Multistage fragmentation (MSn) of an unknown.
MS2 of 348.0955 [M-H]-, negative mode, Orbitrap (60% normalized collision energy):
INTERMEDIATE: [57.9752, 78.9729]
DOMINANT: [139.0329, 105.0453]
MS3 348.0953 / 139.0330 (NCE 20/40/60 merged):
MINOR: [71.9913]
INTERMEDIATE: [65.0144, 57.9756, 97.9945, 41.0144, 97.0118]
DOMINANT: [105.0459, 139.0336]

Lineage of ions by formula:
C15H18N5OS2-, minus C9H11N3OS gives C6H7N2S-
Which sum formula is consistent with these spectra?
C15H19N5OS2
Suggested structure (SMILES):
O=C(Nc1nc(C2CC2)cs1)NC1CCN(c2nccs2)CC1
